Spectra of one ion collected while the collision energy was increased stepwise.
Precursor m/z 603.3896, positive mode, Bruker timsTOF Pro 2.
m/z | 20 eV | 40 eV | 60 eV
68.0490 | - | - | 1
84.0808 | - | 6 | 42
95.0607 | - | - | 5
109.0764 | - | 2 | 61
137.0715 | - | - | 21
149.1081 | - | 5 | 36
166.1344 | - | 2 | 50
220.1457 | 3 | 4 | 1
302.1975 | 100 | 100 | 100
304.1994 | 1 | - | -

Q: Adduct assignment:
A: [2M+H]+
Q: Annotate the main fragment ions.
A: 302.1975 C16H24N5O+; 166.1344 C9H16N3+; 149.1081 C9H13N2+; 137.0715 C7H9N2O+; 109.0764 C6H9N2+; 84.0808 C5H10N+
Q: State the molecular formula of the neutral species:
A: C16H23N5O
Q: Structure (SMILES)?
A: Cc1n[nH]c(C)c1CC(=O)N1CCCCC1c1cnn(C)c1
